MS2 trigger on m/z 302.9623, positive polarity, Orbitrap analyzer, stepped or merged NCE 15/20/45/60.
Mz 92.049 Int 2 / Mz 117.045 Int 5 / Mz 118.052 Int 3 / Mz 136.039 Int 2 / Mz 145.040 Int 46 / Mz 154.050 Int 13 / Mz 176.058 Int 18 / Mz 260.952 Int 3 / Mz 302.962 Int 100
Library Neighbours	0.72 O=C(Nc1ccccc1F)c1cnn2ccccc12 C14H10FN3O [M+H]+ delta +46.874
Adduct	[M+H]+
Formula	C9H7IN2O2
Groups	ester, methoxy, pyridine, imidazole
Smiles	COC(=O)c1ccc2ncc(I)n2c1
